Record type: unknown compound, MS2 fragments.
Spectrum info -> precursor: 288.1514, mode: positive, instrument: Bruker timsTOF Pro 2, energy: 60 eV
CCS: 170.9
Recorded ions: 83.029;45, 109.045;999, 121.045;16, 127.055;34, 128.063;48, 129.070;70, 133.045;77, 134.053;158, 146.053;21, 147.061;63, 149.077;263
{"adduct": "[M+H]+", "neutral_mass": "287.1434", "precursor_ion": "C16H19FN3O+", "fragments": "149.077 C10H10F+, 134.053 C9H7F+, 133.045 C9H6F+, 129.070 C10H9+, 109.045 C7H6F+", "diagnostic_ions": "109.045 = fluorobenzyl", "formula": "C16H18FN3O", "rdbe": "9", "groups": "amide; benzene ring; pyrazole; aryl fluoride", "smiles": "O=C(CCn1cccn1)NC1CCCc2cc(F)ccc21", "name": "N-(6-fluoro-1,2,3,4-tetrahydronaphthalen-1-yl)-3-(1H-pyrazol-1-yl)propanamide"}
